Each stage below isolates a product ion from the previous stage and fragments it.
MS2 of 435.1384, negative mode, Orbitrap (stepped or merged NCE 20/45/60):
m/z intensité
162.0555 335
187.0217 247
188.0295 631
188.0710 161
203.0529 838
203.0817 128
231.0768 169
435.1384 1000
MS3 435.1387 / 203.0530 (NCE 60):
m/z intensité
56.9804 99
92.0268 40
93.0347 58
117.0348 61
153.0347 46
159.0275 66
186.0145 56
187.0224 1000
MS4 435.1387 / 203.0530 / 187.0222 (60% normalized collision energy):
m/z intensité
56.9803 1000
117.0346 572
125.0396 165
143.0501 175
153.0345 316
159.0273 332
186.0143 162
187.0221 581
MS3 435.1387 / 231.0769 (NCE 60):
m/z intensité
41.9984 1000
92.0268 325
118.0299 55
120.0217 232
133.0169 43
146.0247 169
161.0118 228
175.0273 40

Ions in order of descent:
C24H23N2O4S-, minus C12H12N2O3 gives C12H11OS-, minus CH4 gives C11H7OS-
C24H23N2O4S-, minus C12H12OS gives C12H11N2O3-
1. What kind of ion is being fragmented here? [M-H]-
2. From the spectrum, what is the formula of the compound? C24H24N2O4S
3. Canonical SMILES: COc1ccc(-c2cc(C(=O)N3CCN(C(=O)c4cccc(O)c4)CC3)sc2C)cc1
